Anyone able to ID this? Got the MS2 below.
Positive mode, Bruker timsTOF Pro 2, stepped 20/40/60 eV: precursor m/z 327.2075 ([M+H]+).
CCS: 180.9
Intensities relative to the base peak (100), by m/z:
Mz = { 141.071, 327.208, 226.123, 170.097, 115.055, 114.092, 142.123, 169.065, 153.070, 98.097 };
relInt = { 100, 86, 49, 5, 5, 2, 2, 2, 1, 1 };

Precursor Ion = C20H27N2O2+
Fragments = 226.123 C15H16NO+, 170.097 C12H12N+, 141.071 C11H9+
Formula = C20H26N2O2
Groups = amide, alcohol, tertiary amine, benzene ring, piperidine
Smiles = O=C(Cc1ccc2ccccc2c1)NCCCN1CCC(O)CC1
